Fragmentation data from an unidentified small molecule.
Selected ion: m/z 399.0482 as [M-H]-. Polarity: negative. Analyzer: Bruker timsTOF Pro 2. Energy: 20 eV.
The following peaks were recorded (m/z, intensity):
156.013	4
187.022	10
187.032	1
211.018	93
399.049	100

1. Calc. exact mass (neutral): 400.0551
2. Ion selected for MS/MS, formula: C19H15N2O4S2-
3. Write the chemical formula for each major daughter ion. 211.018 C8H7N2O3S-, 187.022 C11H7OS-, 156.013 C6H6NO2S-
4. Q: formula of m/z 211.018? C8H7N2O3S-
5. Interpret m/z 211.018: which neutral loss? C11H8OS
6. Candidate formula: C19H16N2O4S2
7. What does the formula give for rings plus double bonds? 13
8. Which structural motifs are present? amide; sulfonamide; benzene ring; thiophene
9. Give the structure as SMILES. NS(=O)(=O)c1ccc(CNC(=O)c2cc3c(s2)-c2ccccc2OC3)cc1
